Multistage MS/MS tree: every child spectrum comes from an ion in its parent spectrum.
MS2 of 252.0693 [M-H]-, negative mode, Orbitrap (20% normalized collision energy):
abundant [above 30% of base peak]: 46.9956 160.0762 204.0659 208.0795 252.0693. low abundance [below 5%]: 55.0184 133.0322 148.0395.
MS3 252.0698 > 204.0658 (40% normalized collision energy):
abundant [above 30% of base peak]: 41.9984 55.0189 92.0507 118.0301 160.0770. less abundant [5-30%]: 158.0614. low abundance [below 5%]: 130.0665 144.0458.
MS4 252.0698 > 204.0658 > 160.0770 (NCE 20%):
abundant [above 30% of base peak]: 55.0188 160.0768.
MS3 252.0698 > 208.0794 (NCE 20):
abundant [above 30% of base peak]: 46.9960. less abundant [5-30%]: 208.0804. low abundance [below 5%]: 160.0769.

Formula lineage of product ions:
C12H14NO3S- -(CH4S)-> C11H10NO3- -(CO2)-> C10H10NO-
C12H14NO3S- -(CO2)-> C11H14NOS-
{"formula": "C12H15NO3S", "smiles": "CSCC(C)C(=O)Nc1ccc(C(=O)O)cc1"}
